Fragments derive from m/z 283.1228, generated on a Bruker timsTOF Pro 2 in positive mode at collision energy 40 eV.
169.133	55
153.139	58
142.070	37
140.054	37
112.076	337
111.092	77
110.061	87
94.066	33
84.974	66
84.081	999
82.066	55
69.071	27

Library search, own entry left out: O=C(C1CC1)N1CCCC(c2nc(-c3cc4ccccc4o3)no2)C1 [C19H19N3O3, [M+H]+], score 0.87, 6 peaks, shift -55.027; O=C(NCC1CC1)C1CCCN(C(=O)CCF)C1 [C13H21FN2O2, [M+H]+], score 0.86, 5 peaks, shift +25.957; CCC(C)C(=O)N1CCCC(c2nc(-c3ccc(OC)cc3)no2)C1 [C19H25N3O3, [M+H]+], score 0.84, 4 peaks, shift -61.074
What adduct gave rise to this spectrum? [M+H]+
Candidate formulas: C12H18N4O2S (+1.7 ppm), C9H19FN4O3S (-2.4 ppm), C9H17ClF2N6 (-5.7 ppm), C8H18N4O7 (-7.2 ppm); 24 CHNOPSFCl formulas within 10 ppm
Proposed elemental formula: C12H18N4O2S
Exercise: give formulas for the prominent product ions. 112.076 C6H10NO+, 110.061 C6H8NO+, 84.081 C5H10N+
Sum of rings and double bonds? 6
Substructures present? amide; piperidine
Compound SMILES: CCCNC(=O)C1CCCN(C(=O)c2cnns2)C1
